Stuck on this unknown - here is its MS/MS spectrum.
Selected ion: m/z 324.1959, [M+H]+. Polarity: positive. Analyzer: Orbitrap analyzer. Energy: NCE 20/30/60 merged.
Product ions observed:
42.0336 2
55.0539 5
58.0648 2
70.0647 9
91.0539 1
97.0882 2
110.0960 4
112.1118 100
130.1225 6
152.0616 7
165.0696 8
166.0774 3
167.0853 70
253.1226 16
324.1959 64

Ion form [M+H]+; neutral M computed as 324.1959 - 1.0073 = 323.1886.
Candidates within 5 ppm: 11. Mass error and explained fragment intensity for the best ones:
C12H27FN5O2P -0.1 ppm, 95%
C21H25NO2 +0.3 ppm, 100%
C11H23F2N7O2 +1.5 ppm, 95%
Most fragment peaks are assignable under C21H25NO2, so it is kept (+0.3 ppm, RDBE 10).
Annotated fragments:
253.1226 C17H17O2+, loss of pyrrolidine (C4H9N)
167.0853 C13H11+, loss of C8H15NO2
166.0774 C13H10+, loss of C8H16NO2
165.0696 C13H9+, loss of C8H17NO2
130.1225 C7H16NO+, loss of C14H10O
112.1118 C7H14N+, loss of C14H12O2
110.0960 C7H12N+, loss of C14H14O2
70.0647 C4H8N+, loss of C17H18O2; pyrrolinium (proline/pyrrolidine immonium)
55.0539 C4H7+, loss of C17H19NO2
Cleavage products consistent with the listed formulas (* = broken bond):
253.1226 *CC(C)OC(=O)C(c1ccccc1)c1ccccc1
167.0853 *C(c1ccccc1)c1ccccc1
166.0774 *C(c1ccccc1)c1ccccc1
165.0696 *C(c1ccccc1)c1ccccc1
This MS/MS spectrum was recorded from C(=O)(OC(C)CN1CCCC1)C(c1ccccc1)c1ccccc1, which has the formula C21H25NO2.
